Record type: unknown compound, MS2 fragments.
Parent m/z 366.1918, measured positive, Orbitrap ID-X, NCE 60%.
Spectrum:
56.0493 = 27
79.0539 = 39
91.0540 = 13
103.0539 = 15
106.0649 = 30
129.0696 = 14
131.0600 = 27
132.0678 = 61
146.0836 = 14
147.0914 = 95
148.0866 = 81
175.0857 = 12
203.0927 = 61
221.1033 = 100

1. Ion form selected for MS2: [M+H]+
2. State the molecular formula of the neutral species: C20H23N5O2
3. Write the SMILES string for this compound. Cc1nn(C)c(C)c1-c1cc(C(=O)N2CCOC(c3ccccc3)C2)[nH]n1
